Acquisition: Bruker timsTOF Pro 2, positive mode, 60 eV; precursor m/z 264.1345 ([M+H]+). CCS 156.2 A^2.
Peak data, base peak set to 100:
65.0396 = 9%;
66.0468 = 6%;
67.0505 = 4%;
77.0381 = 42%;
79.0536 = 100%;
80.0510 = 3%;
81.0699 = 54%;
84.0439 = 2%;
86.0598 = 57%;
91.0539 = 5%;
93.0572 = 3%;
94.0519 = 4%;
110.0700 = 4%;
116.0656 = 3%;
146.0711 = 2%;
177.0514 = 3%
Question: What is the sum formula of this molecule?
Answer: C13H17N3O3
Question: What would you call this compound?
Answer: 4-{[1,1'-bi(cyclopropane)]-2-carbonyl}-3-(1,2,4-oxadiazol-3-yl)morpholine
Question: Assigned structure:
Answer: C1(C(=O)N2CCOCC2c2ncon2)CC1C1CC1
